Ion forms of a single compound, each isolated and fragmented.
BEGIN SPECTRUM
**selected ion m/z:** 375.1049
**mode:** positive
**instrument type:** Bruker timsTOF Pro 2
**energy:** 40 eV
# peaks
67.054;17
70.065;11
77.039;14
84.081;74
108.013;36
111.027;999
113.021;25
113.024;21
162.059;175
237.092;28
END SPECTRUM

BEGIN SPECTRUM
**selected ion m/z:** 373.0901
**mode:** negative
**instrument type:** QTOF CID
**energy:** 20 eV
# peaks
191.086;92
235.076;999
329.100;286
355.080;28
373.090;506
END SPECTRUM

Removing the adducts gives 374.0976 from 375.1049 as [M+H]+, 374.0974 from 373.0901 as [M-H]-.
Q: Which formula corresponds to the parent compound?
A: C15H22N2O5S2
Q: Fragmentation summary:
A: from the [M-H]- precursor, 329.100 C14H21N2O3S2-; 235.076 C8H15N2O4S-; 191.086 C7H15N2O2S-
Q: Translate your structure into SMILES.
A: CC(C(=O)N(CC(=O)O)C1CCN(S(C)(=O)=O)CC1)c1cccs1
